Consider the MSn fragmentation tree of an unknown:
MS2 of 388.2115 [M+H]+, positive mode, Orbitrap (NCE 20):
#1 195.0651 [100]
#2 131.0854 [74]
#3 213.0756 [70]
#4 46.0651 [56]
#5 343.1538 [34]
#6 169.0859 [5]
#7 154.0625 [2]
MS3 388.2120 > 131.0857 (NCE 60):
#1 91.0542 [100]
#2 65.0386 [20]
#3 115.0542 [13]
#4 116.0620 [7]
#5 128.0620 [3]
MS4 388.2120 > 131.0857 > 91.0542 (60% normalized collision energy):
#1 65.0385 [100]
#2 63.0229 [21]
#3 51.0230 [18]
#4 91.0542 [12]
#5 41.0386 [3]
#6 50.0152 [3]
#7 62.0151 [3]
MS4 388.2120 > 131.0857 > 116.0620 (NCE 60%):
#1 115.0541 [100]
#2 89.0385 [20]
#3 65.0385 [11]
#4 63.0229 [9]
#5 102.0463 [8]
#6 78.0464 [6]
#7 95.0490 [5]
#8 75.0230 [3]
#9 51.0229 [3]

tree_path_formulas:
C22H30NO5+ -(C12H19NO5)-> C10H11+ -(C3H4)-> C7H7+
C22H30NO5+ -(C12H19NO5)-> C10H11+ -(CH3)-> C9H8+
Identify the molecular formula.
C22H29NO5
Predicted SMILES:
CCC(COC(=O)c1cc(OC)c(OC)c(OC)c1)(c1ccccc1)N(C)C
